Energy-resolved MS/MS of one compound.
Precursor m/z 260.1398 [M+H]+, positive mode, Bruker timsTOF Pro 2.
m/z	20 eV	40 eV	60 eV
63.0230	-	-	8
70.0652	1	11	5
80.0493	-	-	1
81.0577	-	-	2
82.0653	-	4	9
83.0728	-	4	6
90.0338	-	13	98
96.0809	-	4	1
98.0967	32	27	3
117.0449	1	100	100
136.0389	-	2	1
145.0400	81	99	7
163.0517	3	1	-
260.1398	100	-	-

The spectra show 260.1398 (C14H18N3O2+) as the strongest signal at low energy, with 117.0449 (C7H5N2+) taking its place at high energy.
Q: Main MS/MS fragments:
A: 145.0400 C8H5N2O+, 117.0449 C7H5N2+, 98.0967 C6H12N+, 90.0338 C6H4N+, 70.0652 C4H8N+
Q: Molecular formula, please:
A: C14H17N3O2
Q: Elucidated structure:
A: CN1CCC(COC(=O)c2ccn3cncc3c2)C1
